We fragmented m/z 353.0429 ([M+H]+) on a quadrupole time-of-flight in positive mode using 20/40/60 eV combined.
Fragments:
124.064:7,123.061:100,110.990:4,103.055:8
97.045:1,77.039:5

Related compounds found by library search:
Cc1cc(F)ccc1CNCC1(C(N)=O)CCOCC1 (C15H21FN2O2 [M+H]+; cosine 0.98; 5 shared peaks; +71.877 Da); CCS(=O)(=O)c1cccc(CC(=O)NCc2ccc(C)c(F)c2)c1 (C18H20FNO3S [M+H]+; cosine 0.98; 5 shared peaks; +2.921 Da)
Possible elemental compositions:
C15H13FN2O3S2 (+1.3 ppm), C13H15F2O5PS (+2.9 ppm), C9H18ClFN2O5S2 (+7.5 ppm); 154 CHNOPSFCl formulas within 10 ppm
What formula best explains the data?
C15H13FN2O3S2
Which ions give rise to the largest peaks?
123.061 C8H8F+, 103.055 C8H7+, 77.039 C6H5+
Telltale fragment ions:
77.039 = phenyl
Which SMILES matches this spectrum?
Cc1cc(F)ccc1CS(=O)(=O)Cc1noc(-c2ccsc2)n1
